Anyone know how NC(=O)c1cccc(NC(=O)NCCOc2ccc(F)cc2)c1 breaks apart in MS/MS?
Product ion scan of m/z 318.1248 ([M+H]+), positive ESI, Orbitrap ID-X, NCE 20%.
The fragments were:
44.049 23
156.082 100
189.066 5
206.093 16
301.099 11
